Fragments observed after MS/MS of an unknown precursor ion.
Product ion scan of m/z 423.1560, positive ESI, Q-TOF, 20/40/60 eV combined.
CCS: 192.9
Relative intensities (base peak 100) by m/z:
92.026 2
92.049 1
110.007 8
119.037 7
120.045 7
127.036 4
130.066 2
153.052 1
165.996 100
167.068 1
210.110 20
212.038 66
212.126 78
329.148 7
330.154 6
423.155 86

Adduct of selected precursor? [M+H]+. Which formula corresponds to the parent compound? C21H24F2N2O3S. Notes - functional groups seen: amide, aniline nitrogen, sulfonamide, benzene ring, piperidine, aryl fluoride. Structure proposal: CCS(=O)(=O)Nc1ccccc1C(=O)N1CCC(Cc2ccc(F)c(F)c2)CC1.
